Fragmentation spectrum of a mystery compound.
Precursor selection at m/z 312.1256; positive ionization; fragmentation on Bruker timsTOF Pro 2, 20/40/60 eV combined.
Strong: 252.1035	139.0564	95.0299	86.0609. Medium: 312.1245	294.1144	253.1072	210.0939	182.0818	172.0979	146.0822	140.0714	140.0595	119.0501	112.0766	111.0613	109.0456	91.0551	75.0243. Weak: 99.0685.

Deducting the [M+H]+ adduct from the precursor gives 312.1256 - 1.0073 = 311.1183 Da.
Formula: C15H18FNO5, +4.6 ppm, RDBE 7 (one of 35 candidates at 10 ppm).
So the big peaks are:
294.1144 C15H17FNO4+, loss of water (H2O)
252.1035 C13H15FNO3+, loss of acetic acid (C2H4O2)
146.0822 C6H12NO3+, loss of C9H7FO2
139.0564 C8H8FO+, loss of C7H11NO4
109.0456 C7H6F+, loss of C8H13NO5; fluorobenzyl
95.0299 C6H4F+, loss of C9H15NO5
86.0609 C4H8NO+, loss of C11H11FO4
Fragment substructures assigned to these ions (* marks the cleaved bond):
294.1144 *C(=O)CC1COCCN1C(=O)C(C)Oc1cccc(F)c1
252.1035 *C1COCCN1C(=O)C(C)Oc1cccc(F)c1
146.0822 *N1CCOCC1CC(=O)O
139.0564 *C(C)Oc1cccc(F)c1
Best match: CC(Oc1cccc(F)c1)C(=O)N1CCOCC1CC(=O)O [C15H18FNO5]
Stereo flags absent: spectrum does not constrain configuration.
